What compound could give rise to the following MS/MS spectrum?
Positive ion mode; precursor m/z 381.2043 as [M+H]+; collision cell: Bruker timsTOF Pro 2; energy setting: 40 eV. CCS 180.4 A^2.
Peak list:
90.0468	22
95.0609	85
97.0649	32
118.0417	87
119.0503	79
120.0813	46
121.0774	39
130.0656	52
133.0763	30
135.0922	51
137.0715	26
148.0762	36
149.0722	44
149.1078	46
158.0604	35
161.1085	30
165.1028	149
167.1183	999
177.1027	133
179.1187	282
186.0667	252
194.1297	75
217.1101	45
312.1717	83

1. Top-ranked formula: C20H24N6O2
2. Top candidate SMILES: C(=O)(NCC1CCCOC1c1ccnn1C)c1ccc(Cn2ccnn2)cc1
